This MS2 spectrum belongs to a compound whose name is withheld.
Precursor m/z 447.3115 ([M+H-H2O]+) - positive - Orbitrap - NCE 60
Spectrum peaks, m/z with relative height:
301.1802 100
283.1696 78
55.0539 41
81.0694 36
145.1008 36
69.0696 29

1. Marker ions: 69.0696 = prenyl cation
2. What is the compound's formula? C27H44O6
3. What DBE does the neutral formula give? 6
4. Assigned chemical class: Steroids and steroid derivatives
5. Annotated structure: CC(C)CCC(O)C(C)(O)C1CCC2(O)C3=CC(=O)C4CC(O)C(O)CC4(C)C3CCC12C
6. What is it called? Ponasterone A
